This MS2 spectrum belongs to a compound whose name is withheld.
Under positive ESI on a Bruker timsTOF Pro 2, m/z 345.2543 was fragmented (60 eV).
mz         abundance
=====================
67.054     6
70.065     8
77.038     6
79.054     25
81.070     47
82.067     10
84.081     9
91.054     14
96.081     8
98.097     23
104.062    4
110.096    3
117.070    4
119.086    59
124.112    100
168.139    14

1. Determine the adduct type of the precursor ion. [M+H]+
2. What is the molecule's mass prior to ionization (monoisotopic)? 344.2464
3. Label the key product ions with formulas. 124.112 C8H14N+; 119.086 C9H11+; 81.070 C6H9+
4. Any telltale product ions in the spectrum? 91.054 = benzyl/tropylium, 84.081 = tetrahydropyridinium (piperidine type), 77.038 = phenyl
5. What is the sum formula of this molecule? C21H32N2O2
6. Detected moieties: amide, tertiary amine, benzene ring, piperidine
7. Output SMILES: Cc1ccc(C)c(CC(=O)N(C)C2CCN(C3CCOCC3)CC2)c1
